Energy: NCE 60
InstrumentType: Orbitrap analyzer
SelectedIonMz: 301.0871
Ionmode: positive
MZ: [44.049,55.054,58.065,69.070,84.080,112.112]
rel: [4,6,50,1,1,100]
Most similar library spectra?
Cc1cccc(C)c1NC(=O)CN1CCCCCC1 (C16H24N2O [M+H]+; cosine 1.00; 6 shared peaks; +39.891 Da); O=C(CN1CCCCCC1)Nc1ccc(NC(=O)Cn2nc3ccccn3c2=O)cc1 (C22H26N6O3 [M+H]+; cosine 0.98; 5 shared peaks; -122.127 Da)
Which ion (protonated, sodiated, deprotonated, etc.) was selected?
[M+H]+
What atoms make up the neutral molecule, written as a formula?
C14H18Cl2N2O
Annotate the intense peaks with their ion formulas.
112.112 C7H14N+, 58.065 C3H8N+, 55.054 C4H7+, 44.049 C2H6N+
What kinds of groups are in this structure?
amide; tertiary amine; benzene ring; aryl chloride
Deduced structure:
O=C(CN1CCCCCC1)Nc1cc(Cl)cc(Cl)c1
Which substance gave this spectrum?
2-(1-azepanyl)-N-(3,5-dichlorophenyl)acetamide
